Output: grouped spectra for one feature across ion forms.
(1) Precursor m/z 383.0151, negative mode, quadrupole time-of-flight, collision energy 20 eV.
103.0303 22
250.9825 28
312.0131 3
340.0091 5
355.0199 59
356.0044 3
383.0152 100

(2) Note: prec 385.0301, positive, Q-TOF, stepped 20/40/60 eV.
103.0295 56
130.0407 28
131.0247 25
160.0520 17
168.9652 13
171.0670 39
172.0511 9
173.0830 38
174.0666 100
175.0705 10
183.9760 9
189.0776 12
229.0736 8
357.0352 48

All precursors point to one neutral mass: 384.0224 from 383.0151 as [M-H]-, 384.0228 from 385.0301 as [M+H]+.
Formula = C17H13BrN4O2
Fragments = from the [M+H]+ precursor, 357.0352 C16H14BrN4O+, 174.0666 C9H8N3O+, 173.0830 C9H9N4+, 171.0670 C9H7N4+, 103.0295 C6H3N2+
Name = 6-[2-(4-bromophenyl)-3-oxopiperazine-1-carbonyl]pyridine-3-carbonitrile
Smiles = N#Cc1ccc(C(=O)N2CCNC(=O)C2c2ccc(Br)cc2)nc1
